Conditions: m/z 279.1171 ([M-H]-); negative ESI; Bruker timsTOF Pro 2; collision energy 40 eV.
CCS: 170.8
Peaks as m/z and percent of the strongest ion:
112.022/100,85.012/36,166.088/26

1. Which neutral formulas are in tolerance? C14H20N2O2S (-0.6 ppm), C7H17FN8OS (+4.9 ppm), C13H25ClO2S (-7.1 ppm); 25 CHNOPSFCl formulas within 10 ppm
2. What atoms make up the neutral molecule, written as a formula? C14H20N2O2S
3. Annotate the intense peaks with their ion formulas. 166.088 C9H12NO2-; 112.022 C5H6NS-; 85.012 C4H5S-
4. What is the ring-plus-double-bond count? 6
5. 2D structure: Cc1ccc(NC(=O)NC2C3CCC(C3)C2CO)s1
